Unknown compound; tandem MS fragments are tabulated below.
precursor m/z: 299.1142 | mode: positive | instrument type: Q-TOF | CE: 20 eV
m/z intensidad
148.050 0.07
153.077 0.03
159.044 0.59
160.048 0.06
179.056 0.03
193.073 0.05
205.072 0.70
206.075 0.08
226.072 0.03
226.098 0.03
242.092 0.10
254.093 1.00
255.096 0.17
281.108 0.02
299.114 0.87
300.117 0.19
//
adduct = [M+H]+
formula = C15H14N4O3
groups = amide; benzene ring; pyrazole
smiles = NC(=O)Cn1cc(NC(=O)C2=Cc3ccccc3OC2)cn1
